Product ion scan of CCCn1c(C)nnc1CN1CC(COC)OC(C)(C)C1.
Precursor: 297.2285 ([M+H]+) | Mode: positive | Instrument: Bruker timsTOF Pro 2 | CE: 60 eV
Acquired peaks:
- Strong: 84.081 [C5H10N+] 85.088 [C5H11N+] 98.097 [C6H12N+] 172.134 [C9H18NO2+]
- Medium: 70.065 [C4H8N+] 82.065 [C5H8N+] 84.044 [C4H6NO+] 86.096 [C5H12N+] 87.044 [C4H7O2+] 88.076 [C4H10NO+] 96.081 [C6H10N+] 108.081 [C7H10N+] 110.097 [C7H12N+] 112.076 [C6H10NO+] 114.092 [C6H12NO+] 116.071 [C5H10NO2+] 122.097 [C8H12N+] 127.099 140.107 [C8H14NO+] 157.109
